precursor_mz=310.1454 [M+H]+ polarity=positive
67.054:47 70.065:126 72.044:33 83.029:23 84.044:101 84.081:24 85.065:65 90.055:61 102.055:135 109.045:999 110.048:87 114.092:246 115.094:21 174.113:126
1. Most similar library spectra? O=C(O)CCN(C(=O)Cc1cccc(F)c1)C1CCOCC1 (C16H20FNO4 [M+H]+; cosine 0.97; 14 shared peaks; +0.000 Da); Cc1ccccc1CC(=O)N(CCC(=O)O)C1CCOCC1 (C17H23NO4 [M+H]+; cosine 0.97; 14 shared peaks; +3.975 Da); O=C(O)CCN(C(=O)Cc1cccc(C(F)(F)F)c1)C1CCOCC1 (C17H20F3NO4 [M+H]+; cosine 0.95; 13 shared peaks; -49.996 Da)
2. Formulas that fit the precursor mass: C9H20FN7O2S (-0.6 ppm), C16H20FNO4 (+1.6 ppm), C14H25F2NS2 (-4.9 ppm), C11H23N3O5S (+7.4 ppm), C14H20ClN5O (+8.0 ppm); 30 CHNOPSFCl formulas within 10 ppm
3. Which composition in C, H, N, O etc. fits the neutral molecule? C16H20FNO4
4. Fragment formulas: 174.113 C8H16NO3+, 114.092 C6H12NO+, 109.045 C7H6F+, 102.055 C4H8NO2+, 90.055 C3H8NO2+, 85.065 C5H9O+, 84.044 C4H6NO+, 70.065 C4H8N+
5. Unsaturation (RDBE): 7
6. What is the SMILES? O=C(O)CCN(C(=O)Cc1ccc(F)cc1)C1CCOCC1
7. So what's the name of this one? 3-[2-(4-fluorophenyl)-N-(oxan-4-yl)acetamido]propanoic acid
8. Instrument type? Bruker timsTOF Pro 2
9. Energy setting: 40 eV
10. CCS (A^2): 168.0
